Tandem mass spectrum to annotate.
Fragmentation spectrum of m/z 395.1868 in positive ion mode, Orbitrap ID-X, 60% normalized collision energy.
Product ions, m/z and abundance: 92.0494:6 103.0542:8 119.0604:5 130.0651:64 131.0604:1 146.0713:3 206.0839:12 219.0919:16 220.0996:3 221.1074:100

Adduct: [M+H]+
Formula: C25H22N4O
Smiles: c12ccccc1n(CC(=O)NC(Cc1ccccc1)c1nc3ccccc3[nH]1)cc2
